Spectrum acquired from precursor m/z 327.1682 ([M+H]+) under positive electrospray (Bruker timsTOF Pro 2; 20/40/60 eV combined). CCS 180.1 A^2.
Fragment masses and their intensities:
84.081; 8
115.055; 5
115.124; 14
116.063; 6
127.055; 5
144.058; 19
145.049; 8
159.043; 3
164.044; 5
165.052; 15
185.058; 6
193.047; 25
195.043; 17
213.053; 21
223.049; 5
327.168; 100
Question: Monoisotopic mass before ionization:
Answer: 326.1606
Question: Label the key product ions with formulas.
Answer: 213.053 C11H8F3O+; 195.043 C11H6F3+; 193.047 C11H7F2O+; 144.058 C10H8O+; 115.124 C6H15N2+
Question: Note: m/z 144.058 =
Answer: C10H8O+
Question: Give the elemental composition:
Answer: C17H21F3N2O
Question: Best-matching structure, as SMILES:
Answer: CNCC1CCN(C(=O)C2CC2c2cccc(C(F)(F)F)c2)C1
Question: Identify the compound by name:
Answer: methyl[(1-{2-[3-(trifluoromethyl)phenyl]cyclopropanecarbonyl}pyrrolidin-3-yl)methyl]amine
